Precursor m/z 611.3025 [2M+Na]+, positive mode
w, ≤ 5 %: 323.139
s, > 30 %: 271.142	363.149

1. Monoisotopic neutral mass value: 294.1555
2. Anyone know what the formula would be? C13H21F3N2O2
3. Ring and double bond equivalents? 3
4. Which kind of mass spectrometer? Bruker timsTOF Pro 2
5. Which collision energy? 40 eV
6. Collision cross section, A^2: 240.6
